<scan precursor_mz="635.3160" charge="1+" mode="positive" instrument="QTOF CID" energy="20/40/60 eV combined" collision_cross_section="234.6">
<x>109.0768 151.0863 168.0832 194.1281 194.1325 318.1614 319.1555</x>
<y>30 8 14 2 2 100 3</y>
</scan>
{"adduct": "[2M+H]+", "formula": "C17H20FN3O2", "precursor_ion": "C34H41F2N6O4+", "fragments": "318.1614 C17H21FN3O2+, 151.0863 C8H11N2O+", "groups": "amide; benzene ring; pyrazole; aryl fluoride", "smiles": "Cc1n[nH]c(C)c1CCC(=O)N1CCOc2ccc(F)cc2C1"}
